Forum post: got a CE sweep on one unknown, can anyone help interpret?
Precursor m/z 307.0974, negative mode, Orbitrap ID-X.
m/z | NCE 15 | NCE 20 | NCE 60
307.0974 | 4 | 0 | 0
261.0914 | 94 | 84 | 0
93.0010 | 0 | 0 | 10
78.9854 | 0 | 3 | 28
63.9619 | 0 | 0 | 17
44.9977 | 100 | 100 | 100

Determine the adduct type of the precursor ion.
[M+HCOO]-
Annotated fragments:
261.0914 C10H17N2O4S-, 93.0010 C2H5O2S-, 78.9854 CH3O2S-, 63.9619 O2S-
Based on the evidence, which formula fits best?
C10H18N2O4S
Give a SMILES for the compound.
O=C(NC1CCCS(=O)(=O)C1)N1CCOCC1
